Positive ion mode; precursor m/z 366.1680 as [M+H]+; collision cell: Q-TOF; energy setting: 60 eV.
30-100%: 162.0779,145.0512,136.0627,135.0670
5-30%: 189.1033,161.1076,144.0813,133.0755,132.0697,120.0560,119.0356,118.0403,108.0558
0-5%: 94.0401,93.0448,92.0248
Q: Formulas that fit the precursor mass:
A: C11H24F4N5O2P (+1.0 ppm), C18H19N7O2 (+1.9 ppm), C15H25F2N3O3S (+6.2 ppm), C11H26ClF2N5O4 (-9.4 ppm); 69 CHNOPSFCl formulas within 10 ppm
Q: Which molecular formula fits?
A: C18H19N7O2
Q: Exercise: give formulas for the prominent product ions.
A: 189.1033 C11H13N2O+, 162.0779 C7H8N5+, 161.1076 C10H13N2+, 145.0512 C7H5N4+, 136.0627 C5H6N5+, 133.0755 C8H9N2+, 132.0697 C8H8N2+, 119.0356 C5H3N4+
Q: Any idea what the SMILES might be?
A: c1nc2c(N)ncnc2n1C(C)C(=O)Nc1cccc2c1CCN2C(C)=O
